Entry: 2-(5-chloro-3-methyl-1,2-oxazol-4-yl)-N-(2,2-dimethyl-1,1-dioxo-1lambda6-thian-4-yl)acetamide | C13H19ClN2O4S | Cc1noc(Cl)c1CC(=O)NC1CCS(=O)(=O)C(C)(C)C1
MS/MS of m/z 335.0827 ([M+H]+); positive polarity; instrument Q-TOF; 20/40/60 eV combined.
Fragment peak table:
strong (>30%): 95.0864 [C7H11+] 335.0831 [C13H20ClN2O4S+]
medium (5-30%): 93.0708 [C7H9+] 130.0070 [C5H5ClNO+] 161.0637 [C7H13O2S+] 175.0287 178.0902 [C7H16NO2S+] 213.0423 [C9H10ClN2O2+]
CCS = 184.6
